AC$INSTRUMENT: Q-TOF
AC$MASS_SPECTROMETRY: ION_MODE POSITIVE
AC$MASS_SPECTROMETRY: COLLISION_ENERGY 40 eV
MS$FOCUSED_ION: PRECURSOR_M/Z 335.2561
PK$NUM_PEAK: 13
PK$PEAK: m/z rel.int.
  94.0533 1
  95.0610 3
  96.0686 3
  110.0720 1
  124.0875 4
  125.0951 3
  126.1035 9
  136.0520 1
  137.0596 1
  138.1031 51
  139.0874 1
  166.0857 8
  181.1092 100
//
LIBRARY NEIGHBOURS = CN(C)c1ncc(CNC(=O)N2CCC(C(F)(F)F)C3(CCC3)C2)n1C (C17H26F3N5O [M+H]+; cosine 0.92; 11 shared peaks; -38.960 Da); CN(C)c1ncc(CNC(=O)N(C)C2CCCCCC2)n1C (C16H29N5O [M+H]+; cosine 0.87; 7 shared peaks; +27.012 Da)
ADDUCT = [M+H]+
NEUTRAL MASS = 334.2481
CANDIDATE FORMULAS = C17H30N6O (+2.1 ppm), C15H35N4O2P (-2.8 ppm), C16H35ClN4O (-3.3 ppm), C17H38N2S2 (+3.5 ppm), C19H36F2S (-5.3 ppm); 13 CHNOPSFCl formulas within 10 ppm
FORMULA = C17H30N6O
FRAGMENTS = 181.1092 C8H13N4O+, 138.1031 C7H12N3+, 126.1035 C6H12N3+
SMILES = CC1CN(C(=O)NCc2cnc(N(C)C)n2C)CCN(C2CC2)C1
